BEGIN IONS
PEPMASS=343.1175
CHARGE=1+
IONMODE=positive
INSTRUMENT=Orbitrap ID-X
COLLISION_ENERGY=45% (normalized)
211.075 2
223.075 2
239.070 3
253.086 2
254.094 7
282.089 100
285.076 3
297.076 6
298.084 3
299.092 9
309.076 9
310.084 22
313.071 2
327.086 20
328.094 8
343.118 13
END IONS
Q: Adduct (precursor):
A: [M+H]+
Q: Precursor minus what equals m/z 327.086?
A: CH4
Q: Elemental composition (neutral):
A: C19H18O6
Q: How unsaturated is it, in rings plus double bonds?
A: 11
Q: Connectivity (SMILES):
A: COc1ccc(-c2oc3cc(OC)cc(OC)c3c(=O)c2OC)cc1
Q: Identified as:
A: Tetramethylkaempferol
